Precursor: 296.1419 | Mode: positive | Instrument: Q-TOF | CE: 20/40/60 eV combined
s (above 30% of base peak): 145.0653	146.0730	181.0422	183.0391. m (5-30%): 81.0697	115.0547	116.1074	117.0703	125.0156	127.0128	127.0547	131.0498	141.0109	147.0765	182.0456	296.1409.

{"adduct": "[M+H]+", "formula": "C16H22ClNO2", "smiles": "C1CC(NC2CCCOc3c(Cl)cccc32)CCC1O", "name": "(1s,4s)-4-[(9-chloro-2,3,4,5-tetrahydro-1-benzoxepin-5-yl)amino]cyclohexan-1-ol"}
